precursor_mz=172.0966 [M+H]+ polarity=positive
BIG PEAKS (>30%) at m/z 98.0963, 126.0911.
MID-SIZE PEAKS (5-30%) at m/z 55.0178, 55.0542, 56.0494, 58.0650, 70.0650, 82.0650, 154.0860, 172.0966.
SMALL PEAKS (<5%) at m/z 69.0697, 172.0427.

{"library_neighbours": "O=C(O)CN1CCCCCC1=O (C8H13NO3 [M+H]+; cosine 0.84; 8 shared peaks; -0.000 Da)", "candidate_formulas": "C8H13NO3 (-1.3 ppm)", "formula": "C8H13NO3", "fragments": "154.0860 C8H12NO2+, 126.0911 C7H12NO+, 98.0963 C6H12N+, 56.0494 C3H6N+, 55.0542 C4H7+", "smiles": "CC(C(=O)O)N1CCCCC1=O", "instrument": "Orbitrap ID-X, MSn scans merged into one pseudo-MS2", "collision_energy": "stepped or merged NCE 15/20/30/40/60"}
